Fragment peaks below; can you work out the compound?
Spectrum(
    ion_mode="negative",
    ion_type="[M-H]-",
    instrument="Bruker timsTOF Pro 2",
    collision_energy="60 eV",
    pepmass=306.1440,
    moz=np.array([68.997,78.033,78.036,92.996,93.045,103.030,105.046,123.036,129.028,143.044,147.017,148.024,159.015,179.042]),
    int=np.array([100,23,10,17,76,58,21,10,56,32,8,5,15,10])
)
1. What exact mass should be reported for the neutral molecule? 307.1508
2. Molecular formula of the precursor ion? C13H19F3N3O2-
3. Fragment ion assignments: 103.030 C6H3N2-, 93.045 C5H5N2-, 68.997 CF3-
4. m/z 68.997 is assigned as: CF3-
5. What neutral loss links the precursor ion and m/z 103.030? C7H16F3NO2
6. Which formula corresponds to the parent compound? C13H20F3N3O2
7. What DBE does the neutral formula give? 4
8. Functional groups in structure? amide, alcohol, pyrazole, trifluoromethyl
9. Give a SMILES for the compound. CCC(C)(C)NC(=O)Cn1cc(CCO)c(C(F)(F)F)n1
